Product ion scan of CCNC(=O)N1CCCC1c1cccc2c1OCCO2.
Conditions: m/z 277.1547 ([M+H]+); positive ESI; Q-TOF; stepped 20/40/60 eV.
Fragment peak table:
intense [over 30%] at m/z 189.0919 [C12H13O2+], 206.1183 [C12H16NO2+].
moderate [5 to 30%] at m/z 70.0656 [C4H8N+], 91.0547 [C7H7+], 105.0702 [C8H9+], 115.0550 [C9H7+], 117.0705 [C9H9+], 118.0419 [C8H6O+], 133.0654 [C9H9O+], 141.1027 [C7H13N2O+], 145.0656 [C10H9O+], 149.0606 [C9H9O2+], 163.0399, 174.0683 [C11H10O2+], 277.1555 [C15H21N2O3+].
faint [up to 5%] at m/z 131.0499 [C9H7O+].
